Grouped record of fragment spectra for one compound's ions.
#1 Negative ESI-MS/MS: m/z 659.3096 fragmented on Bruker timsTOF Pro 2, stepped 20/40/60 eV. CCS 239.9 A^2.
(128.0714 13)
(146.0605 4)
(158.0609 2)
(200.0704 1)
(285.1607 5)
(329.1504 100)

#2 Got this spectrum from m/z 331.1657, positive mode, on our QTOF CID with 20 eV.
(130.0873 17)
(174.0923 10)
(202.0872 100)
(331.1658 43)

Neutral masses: 330.1584 from 659.3096 as [2M-H]-, 330.1584 from 331.1657 as [M+H]+.
Formula	C18H22N2O4
Fragments	from the [M+H]+ precursor, 202.0872 C12H12NO2+, 174.0923 C11H12NO+, 130.0873 C6H12NO2+
Smiles	CC1(C(=O)O)CCN(C(=O)CCC2Cc3ccccc3NC2=O)C1
